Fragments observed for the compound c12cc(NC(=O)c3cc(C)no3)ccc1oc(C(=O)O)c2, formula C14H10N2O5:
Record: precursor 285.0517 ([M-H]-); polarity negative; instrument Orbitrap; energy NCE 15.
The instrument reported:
132.0449 = 0.03
158.0242 = 0.50
200.0347 = 0.05
202.0140 = 0.04
226.0380 = 0.02
241.0611 = 1.00
285.0511 = 0.16
